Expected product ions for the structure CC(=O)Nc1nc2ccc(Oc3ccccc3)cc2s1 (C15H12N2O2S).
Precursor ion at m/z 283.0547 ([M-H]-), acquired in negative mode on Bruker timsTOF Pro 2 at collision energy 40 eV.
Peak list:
135.9863 -> 0.09
148.0099 -> 0.19 C7H4N2S-
162.9974 -> 0.13 C7H3N2OS-
164.0051 -> 0.67 C7H4N2OS-
190.9922 -> 0.27 C8H3N2O2S-
206.0158 -> 0.13 C9H6N2O2S-
241.0451 -> 1.00 C13H9N2OS-
CCS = 168.7
